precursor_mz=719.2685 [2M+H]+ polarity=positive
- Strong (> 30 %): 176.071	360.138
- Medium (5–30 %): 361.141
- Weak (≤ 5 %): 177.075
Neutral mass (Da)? 359.1304
So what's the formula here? C18H21N3O3S
Major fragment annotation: 176.071 C10H10NO2+
Detected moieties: amide, carbamate, benzene ring, thiazole
Elucidated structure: c1(CNC(=O)c2csc(CC(C)C)n2)ccc(N2CCOC2=O)cc1
Instrument: Bruker timsTOF Pro 2
CE: 20 eV
CCS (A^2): 253.0
